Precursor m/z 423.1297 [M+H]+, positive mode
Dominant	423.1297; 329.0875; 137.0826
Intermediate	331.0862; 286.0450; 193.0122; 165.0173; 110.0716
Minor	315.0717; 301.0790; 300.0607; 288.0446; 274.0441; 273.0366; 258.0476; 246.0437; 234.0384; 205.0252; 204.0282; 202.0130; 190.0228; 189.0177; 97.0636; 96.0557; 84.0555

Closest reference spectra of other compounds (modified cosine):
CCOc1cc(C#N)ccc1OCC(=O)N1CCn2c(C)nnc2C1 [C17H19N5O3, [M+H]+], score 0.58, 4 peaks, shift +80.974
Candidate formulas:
C18H27FO6S2 (-2.1 ppm), C22H19FN4O2S (+2.7 ppm), C18H19FN4O7 (-3.2 ppm), C20H29Cl2FO2S (-5.9 ppm), C10H16F6N10S (+9.5 ppm); 230 CHNOPSFCl formulas within 10 ppm
Proposed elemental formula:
C22H19FN4O2S
Fragment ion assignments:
329.0875 C16H14FN4OS+; 286.0450 C14H9FN3OS+; 193.0122 C10H6FOS+; 165.0173 C9H6FS+; 137.0826 C6H9N4+; 110.0716 C5H8N3+
Product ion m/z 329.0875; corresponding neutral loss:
C6H6O
Report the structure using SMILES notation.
n1nc(C)n2c1CN(C(=O)c1sc3cccc(F)c3c1COc1ccccc1)CC2
Instrument:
Bruker timsTOF Pro 2
Which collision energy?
stepped 20/40/60 eV
Collision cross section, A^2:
191.5
